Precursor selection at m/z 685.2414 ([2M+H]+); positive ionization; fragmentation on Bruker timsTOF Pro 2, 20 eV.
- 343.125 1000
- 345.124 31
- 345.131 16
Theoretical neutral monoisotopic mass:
342.1169
Composition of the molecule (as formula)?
C16H23ClN2O2S
Elemental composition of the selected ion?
C32H47Cl2N4O4S2+
